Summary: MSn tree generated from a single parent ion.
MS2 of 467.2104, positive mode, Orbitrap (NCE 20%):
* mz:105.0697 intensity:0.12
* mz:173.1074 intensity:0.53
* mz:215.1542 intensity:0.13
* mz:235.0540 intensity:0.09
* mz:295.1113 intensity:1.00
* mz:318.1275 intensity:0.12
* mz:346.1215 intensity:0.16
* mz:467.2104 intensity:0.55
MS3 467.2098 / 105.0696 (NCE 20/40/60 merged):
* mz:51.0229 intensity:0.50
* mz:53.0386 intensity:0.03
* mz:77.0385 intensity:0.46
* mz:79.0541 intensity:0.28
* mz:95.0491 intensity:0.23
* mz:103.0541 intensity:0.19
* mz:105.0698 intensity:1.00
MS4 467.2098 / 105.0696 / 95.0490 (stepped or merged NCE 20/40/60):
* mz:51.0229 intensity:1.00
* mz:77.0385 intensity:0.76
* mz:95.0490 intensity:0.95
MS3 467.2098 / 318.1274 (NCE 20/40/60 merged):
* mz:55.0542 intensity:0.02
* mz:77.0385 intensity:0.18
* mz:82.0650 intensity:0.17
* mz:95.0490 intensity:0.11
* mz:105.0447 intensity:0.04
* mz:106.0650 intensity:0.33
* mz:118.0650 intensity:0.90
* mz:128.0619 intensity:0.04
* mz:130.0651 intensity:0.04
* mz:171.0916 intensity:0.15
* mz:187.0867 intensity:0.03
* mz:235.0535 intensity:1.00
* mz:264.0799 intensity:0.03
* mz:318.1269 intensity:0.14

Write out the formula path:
C25H31N4O3S+, minus C17H22N4O3S gives C8H9+
Precursor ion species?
[M+H]+
Elemental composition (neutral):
C25H30N4O3S
What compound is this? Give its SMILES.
Cc1nn(-c2ccccc2)c(C)c1S(=O)(=O)N1CCC(C(=O)NCCc2ccccc2)CC1
